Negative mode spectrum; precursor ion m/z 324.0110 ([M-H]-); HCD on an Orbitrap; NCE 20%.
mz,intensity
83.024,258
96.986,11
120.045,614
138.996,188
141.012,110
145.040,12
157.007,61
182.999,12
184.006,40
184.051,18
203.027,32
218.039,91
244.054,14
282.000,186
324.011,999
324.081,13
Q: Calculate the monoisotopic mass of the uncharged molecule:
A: 325.0191
Q: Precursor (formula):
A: C12H10N3O4S2-
Q: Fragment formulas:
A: 282.000 C10H8N3O3S2-, 138.996 C5H3N2OS-, 120.045 C7H6NO-
Q: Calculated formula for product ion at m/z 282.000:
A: C10H8N3O3S2-
Q: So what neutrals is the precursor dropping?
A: C2H2O (ketene) to 282.000
Q: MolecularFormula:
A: C12H11N3O4S2
Q: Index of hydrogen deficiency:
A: 9
Q: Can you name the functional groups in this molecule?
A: amide; sulfonamide; benzene ring; thiazole
Q: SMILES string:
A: CC(=O)Nc1ncc(S(=O)(=O)NC(=O)c2ccccc2)s1
